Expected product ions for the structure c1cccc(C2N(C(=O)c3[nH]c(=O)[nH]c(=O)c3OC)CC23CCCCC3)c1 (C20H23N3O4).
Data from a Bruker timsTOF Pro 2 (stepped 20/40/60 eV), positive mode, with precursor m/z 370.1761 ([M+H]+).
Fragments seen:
+++ (> 30 %) at m/z 126.007 [C4H2N2O3+], 169.025 [C6H5N2O4+], 198.052 [C7H8N3O4+].
++ (5–30 %) at m/z 98.012 [C3H2N2O2+], 112.003 [C4H2NO3+], 117.071 [C9H9+], 185.133 [C14H17+], 186.052 [C6H8N3O4+], 370.177 [C20H24N3O4+].
+ (≤ 5 %) at m/z 91.055 [C7H7+], 129.070 [C10H9+], 141.030 [C5H5N2O3+], 143.086 [C11H11+], 187.039.
